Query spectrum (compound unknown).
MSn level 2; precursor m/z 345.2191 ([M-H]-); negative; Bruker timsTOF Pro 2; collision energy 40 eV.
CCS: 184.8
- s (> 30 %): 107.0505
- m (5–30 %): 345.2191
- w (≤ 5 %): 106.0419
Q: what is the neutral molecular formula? C20H30N2O3
Which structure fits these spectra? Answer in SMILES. O=C(Cc1cccc(O)c1)NCC1(CN2CCOCC2)CCCCC1
